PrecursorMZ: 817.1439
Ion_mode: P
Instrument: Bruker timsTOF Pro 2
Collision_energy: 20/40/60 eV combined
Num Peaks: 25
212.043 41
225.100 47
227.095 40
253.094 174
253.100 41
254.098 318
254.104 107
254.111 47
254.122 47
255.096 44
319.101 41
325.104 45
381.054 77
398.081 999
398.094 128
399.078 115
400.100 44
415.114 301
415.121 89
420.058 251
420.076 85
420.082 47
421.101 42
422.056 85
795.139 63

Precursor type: [2M+Na]+. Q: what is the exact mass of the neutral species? 397.0766. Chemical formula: C16H19N3O5S2. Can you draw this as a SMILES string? CS(=O)(=O)Nc1cc(C(=O)Nc2ccc(C)c(S(N)(=O)=O)c2)ccc1C.
